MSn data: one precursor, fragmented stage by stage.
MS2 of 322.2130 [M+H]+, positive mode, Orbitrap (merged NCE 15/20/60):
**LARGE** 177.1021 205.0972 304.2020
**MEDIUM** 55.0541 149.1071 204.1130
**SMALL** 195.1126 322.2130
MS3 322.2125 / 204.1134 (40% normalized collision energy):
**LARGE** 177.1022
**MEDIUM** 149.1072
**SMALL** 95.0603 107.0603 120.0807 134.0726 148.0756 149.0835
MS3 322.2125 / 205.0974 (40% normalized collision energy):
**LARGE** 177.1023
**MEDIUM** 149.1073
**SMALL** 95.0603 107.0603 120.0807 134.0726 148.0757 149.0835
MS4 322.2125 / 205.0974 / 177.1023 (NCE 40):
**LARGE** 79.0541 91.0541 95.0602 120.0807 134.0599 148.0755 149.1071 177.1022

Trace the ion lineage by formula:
C17H28N3O3+, minus C6H14O2 gives C11H14N3O+
C17H28N3O3+, minus C6H15NO gives C11H13N2O2+, minus CO gives C10H13N2O+
formula	C17H27N3O3
smiles	C1CCCc2nn(CC(=O)NC(CO)C(C)CC)c(=O)cc2C1
